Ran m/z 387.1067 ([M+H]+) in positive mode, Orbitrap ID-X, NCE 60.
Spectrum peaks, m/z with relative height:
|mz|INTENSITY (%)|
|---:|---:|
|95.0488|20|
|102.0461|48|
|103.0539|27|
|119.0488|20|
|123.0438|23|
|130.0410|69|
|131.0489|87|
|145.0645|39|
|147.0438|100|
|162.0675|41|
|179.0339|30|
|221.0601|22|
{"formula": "C20H18O8", "class": "Lignans, neolignans and related compounds / Coumarinolignans", "smiles": "COc1cc(C2Oc3c(OC)cc4ccc(=O)oc4c3OC2CO)ccc1O", "name": "Cleomiscosin A"}
